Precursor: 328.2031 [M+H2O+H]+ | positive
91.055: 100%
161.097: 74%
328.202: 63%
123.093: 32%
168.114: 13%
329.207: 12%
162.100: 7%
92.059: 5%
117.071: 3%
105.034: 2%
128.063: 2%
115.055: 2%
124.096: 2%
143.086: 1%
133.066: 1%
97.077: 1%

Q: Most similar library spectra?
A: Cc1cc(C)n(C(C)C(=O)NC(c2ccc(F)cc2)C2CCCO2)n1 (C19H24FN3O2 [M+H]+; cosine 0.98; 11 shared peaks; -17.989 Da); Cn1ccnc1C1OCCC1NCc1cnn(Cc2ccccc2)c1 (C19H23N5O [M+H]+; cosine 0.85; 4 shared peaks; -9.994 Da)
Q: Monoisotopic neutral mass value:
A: 309.1841
Q: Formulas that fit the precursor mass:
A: C17H28NO2P (-1.6 ppm), C18H28ClNO (-2.2 ppm), C19H23N3O (+3.7 ppm), C11H27N5O3S (+5.8 ppm); 14 CHNOPSFCl formulas within 10 ppm
Q: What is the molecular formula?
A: C19H23N3O
Q: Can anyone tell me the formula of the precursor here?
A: C19H26N3O2+
Q: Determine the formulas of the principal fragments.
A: 123.093 C7H11N2+; 117.071 C9H9+; 91.055 C7H7+
Q: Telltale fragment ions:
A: 105.034 = benzoyl
Q: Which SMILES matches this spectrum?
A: Cc1ccc(N2CCCC2)c(C(=O)NCc2ccc(C)nc2)c1
Q: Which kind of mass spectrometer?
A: Bruker timsTOF Pro 2
Q: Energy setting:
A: 20/40/60 eV combined
Q: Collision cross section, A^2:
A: 182.9
